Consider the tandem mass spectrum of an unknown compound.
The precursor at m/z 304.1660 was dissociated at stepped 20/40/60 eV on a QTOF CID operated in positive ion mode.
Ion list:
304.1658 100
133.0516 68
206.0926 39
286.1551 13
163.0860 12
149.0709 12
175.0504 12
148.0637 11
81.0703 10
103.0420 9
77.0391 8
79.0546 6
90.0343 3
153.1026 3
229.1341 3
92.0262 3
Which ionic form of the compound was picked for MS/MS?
[M+H]+
In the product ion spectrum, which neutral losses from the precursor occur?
H2O (water) to 286.1551
Which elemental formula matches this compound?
C16H21N3O3
Name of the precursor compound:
rac-(1R,2R)-2-{[5-(4-methoxyphenyl)-1,3,4-oxadiazol-2-yl](methyl)amino}cyclohexan-1-ol
Can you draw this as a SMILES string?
COc1ccc(-c2nnc(N(C)C3CCCCC3O)o2)cc1
